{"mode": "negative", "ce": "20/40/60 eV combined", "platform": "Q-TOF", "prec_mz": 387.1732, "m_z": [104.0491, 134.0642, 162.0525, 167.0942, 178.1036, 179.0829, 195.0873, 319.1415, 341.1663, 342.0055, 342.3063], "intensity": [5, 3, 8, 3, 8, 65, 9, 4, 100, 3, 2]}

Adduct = [M+HCOO]-
Candidate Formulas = C20H23FN2O2 (+1.9 ppm), C10H24F2N8OS (-3.5 ppm), C13H28FN2O5P (+8.8 ppm), C17H24F6 (-9.4 ppm), C11H27ClN6O4 (-9.5 ppm); 47 CHNOPSFCl formulas within 10 ppm
Formula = C20H23FN2O2
Fragments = 341.1663 C20H22FN2O2-; 179.0829 C9H11N2O2-; 178.1036 C11H13FN-; 104.0491 C7H6N-
Groups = alcohol; urea; benzene ring; pyrrolidine; aryl fluoride
Smiles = O=C(NCc1cccc(CO)c1)N1CCCC1Cc1ccc(F)cc1
